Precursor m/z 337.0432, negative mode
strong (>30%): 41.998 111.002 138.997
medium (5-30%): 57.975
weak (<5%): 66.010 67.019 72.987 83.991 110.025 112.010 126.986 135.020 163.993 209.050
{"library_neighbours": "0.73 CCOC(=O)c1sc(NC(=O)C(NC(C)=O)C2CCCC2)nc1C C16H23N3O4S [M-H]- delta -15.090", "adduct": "[M-H]-", "neutral_mass": "338.0507", "formula": "C13H14N4O3S2", "diagnostic_ions": "41.998 = cyanate", "groups": "amide, furan, thiazole", "smiles": "Cc1nc(NC(=S)NC(=O)c2ccco2)sc1C(=O)N(C)C", "instrument": "Orbitrap ID-X", "collision_energy": "NCE 60%"}
